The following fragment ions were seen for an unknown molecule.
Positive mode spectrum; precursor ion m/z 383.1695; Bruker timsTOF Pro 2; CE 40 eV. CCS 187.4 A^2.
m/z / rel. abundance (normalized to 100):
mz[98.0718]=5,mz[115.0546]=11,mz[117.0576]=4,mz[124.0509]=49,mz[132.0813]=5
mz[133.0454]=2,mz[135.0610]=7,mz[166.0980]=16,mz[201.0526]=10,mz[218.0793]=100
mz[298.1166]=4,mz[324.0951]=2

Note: [M+H]+ assumed; M = 383.1695 - 1.0073 = 382.1622 Da.
Of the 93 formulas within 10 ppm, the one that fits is C18H21F3N4O2 (+1.5 ppm, RDBE 9).
Explained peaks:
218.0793 C10H11F3NO+, loss of C8H11N3O
201.0526 C10H8F3O+, loss of C8H14N4O
166.0980 C8H12N3O+, loss of C10H10F3NO
124.0509 C5H6N3O+, loss of C13H16F3NO
115.0546 C9H7+, loss of C9H15F3N4O2
Matched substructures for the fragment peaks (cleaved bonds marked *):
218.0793 *NC1(c2cccc(OC(F)(F)F)c2)CC1
201.0526 *C1(c2cccc(OC(F)(F)F)c2)CC1
166.0980 *C(=O)Nc1cc(C)n(C(C)C)n1
124.0509 *C(=O)Nc1cc(C)n(*)n1
Formula C18H21F3N4O2 - structure Cc1cc(NC(=O)NC2(c3cccc(OC(F)(F)F)c3)CC2)nn1C(C)C.
